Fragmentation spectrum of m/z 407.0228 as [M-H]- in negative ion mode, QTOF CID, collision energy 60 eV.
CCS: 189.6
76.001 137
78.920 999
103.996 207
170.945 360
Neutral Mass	408.0296
Formula	C15H16BrF3N2O3
Fragments	170.945 C6H4BrO-; 78.920 Br-; 76.001 C2F2N-
Smiles	O=C(NCC(F)(F)F)C(=O)N1CCC(Oc2cccc(Br)c2)CC1
